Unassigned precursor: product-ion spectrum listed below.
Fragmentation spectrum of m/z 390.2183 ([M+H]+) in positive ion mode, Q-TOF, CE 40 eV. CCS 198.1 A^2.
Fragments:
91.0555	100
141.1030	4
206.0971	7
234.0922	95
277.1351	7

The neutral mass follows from [M+H]+ as 390.2183 - 1.0073 = 389.2110 Da.
The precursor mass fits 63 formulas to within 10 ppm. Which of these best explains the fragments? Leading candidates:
C24H27N3O2 +1.8 ppm, 100%
C16H28F5N3O2 +2.2 ppm, 100%
C14H25F2N9O2 +2.8 ppm, 100%
Tie-break: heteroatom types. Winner C24H27N3O2 (+1.8 ppm, RDBE 13); runner-up C16H28F5N3O2 needs more element kinds.
Consistent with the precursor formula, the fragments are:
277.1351 C18H17N2O+, loss of C6H11NO
234.0922 C16H12NO+, loss of C8H16N2O
206.0971 C15H12N+, loss of C9H16N2O2
141.1030 C7H13N2O+, loss of C17H15NO
91.0555 C7H7+, loss of C17H21N3O2; benzyl/tropylium
Fragments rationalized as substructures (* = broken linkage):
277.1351 *CCN(*)C(=O)c1cn(Cc2ccccc2)c2ccccc12
234.0922 *C(=O)c1cn(Cc2ccccc2)c2ccccc12
206.0971 *c1cn(Cc2ccccc2)c2ccccc12
91.0555 *Cc1ccccc1
Verdict: CC(=O)N1CCN(C(=O)c2cn(Cc3ccccc3)c3ccccc23)C(C)(C)C1 (formula C24H27N3O2).
Other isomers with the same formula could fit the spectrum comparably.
